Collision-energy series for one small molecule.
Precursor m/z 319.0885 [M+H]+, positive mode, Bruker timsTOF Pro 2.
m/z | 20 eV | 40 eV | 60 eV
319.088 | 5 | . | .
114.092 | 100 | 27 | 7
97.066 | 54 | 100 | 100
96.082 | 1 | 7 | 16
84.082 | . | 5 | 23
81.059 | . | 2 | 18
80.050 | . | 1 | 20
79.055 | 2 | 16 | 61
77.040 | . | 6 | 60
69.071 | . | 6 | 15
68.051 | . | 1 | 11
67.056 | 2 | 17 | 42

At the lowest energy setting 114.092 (C6H12NO+) is the base peak; at the highest, 97.066 (C6H9O+) is.
{"fragments": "114.092 C6H12NO+, 97.066 C6H9O+, 96.082 C6H10N+, 84.082 C5H10N+, 81.059 C5H7N+, 80.050 C5H6N+, 79.055 C6H7+, 77.040 C6H5+", "formula": "C13H19ClN2O3S", "smiles": "Cc1cccc(Cl)c1S(=O)(=O)NC1(CN)CCOCC1"}
